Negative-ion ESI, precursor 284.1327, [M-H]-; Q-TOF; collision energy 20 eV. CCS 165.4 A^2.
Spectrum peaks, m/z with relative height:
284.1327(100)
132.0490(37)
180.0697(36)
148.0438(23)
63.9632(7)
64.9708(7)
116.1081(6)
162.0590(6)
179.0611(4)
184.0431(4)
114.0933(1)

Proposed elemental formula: C14H23NO3S
Present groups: alcohol, sulfonamide, benzene ring
Elucidated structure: OCC(CC(C)C)NS(=O)(=O)Cc1ccccc1C
Substance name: N-(1-hydroxy-4-methylpentan-2-yl)-1-(2-methylphenyl)methanesulfonamide
